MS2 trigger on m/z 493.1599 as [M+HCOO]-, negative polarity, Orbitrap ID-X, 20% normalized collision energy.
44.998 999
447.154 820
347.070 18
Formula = C23H23F3N2O4
Neutral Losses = CH2O2 (formic acid from the adduct) to 447.154
Smiles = CC1(C(=O)NCc2ccc3c(c2)OCO3)CCN(C(=O)c2ccccc2C(F)(F)F)CC1
Name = N-[(2H-1,3-BENZODIOXOL-5-YL)METHYL]-4-METHYL-1-[2-(TRIFLUOROMETHYL)BENZOYL]PIPERIDINE-4-CARBOXAMIDE
